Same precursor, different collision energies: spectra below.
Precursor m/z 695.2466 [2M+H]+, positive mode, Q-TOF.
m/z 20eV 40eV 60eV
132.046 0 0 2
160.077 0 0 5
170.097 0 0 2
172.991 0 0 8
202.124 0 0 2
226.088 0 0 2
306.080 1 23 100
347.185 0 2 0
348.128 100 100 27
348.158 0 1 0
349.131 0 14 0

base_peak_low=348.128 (C18H22NO4S+); base_peak_high=306.080 (C15H16NO4S+)
1. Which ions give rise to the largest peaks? 348.128 C18H22NO4S+, 306.080 C15H16NO4S+
2. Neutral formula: C18H21NO4S
3. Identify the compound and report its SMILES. CC(C)c1ccc2c(c1)CCCN2C(=O)c1ccc(S(C)(=O)=O)o1
